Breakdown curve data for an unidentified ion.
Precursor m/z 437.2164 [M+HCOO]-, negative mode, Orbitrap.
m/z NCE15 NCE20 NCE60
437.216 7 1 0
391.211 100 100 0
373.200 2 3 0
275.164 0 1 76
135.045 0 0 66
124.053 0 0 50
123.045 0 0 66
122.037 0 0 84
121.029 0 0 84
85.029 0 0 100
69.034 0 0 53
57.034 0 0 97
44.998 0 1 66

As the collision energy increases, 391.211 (C22H31O6-) gives way to 85.029 (C4H5O2-) as the dominant ion.
MS2 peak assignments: 391.211 C22H31O6-, 275.164 C17H23O3-, 135.045 C8H7O2-, 124.053 C7H8O2-, 123.045 C7H7O2-, 122.037 C7H6O2-, 121.029 C7H5O2-, 85.029 C4H5O2-. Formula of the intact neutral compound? C22H32O6. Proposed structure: C=C1C(O)C(O)C2(CC3C(C)=CCC4C(C)(C(=O)O)CCCC34C)OC2C1O. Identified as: Epoxyphomalin C.
